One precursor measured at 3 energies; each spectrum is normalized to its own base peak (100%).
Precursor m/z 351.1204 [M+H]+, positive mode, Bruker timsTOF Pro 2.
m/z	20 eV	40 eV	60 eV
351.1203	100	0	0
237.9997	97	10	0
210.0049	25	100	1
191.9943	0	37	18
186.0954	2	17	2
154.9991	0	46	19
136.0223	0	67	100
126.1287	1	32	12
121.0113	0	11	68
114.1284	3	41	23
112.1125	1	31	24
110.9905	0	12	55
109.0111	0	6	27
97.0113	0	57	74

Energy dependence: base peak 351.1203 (C17H23N2O2S2+) at low CE -> 136.0223 (C7H6NS+) at high CE.
Fragment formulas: 237.9997 C10H8NO2S2+, 210.0049 C9H8NOS2+, 191.9943 C9H6NS2+, 186.0954 C9H16NOS+, 136.0223 C7H6NS+, 126.1287 C8H16N+, 114.1284 C7H16N+, 112.1125 C7H14N+. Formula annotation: C17H22N2O2S2. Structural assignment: CC1CCCN(C(=O)CSCc2cc(-c3cccs3)on2)CC1.
